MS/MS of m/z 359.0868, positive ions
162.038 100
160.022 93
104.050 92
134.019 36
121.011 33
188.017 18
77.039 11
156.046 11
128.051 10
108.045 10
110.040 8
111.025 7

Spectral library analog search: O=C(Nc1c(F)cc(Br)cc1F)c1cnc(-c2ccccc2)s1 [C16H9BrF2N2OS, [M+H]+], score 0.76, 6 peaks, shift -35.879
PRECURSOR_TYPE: [M+H]+
Which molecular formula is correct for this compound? C18H15FN2O3S
Precursor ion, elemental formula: C18H16FN2O3S+
Annotated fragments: 162.038 C9H8NS+; 160.022 C9H6NS+; 156.046 C7H7FNO2+; 128.051 C6H7FNO+; 111.025 C6H4FO+; 110.040 C6H5FN+; 104.050 C7H6N+; 77.039 C6H5+
Structure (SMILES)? COc1cc(F)c(NC(=O)c2cnc(-c3ccccc3)s2)cc1OC
Instrument: Bruker timsTOF Pro 2
Which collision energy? 60 eV
Collision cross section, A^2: 185.2
